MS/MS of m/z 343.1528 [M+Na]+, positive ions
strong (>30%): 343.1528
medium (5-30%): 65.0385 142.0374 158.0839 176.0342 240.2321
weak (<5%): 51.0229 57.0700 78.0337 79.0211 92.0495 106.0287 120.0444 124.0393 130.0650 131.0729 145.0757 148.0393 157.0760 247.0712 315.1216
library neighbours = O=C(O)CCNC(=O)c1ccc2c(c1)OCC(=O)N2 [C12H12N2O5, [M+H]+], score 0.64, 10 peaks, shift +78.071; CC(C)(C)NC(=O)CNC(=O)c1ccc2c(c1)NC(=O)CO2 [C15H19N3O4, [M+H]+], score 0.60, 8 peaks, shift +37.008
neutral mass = 320.1637
candidate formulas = C19H20N4O (-0.4 ppm), C14H20F4N4 (+3.7 ppm), C8H23ClF2N8O (-4.9 ppm); 15 CHNOPSFCl formulas within 5 ppm
formula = C19H20N4O
fragments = 142.0374 C6H5N3Na+, 130.0650 C9H8N+, 92.0495 C6H6N+, 65.0385 C5H5+
groups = amide, benzene ring, imidazole
smiles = O=C(NCC1(Cc2ccccc2)CCC1)c1nccn2ccnc12
instrument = Orbitrap ID-X, MSn scans merged into one pseudo-MS2
collision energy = stepped or merged NCE 20/40/45/60
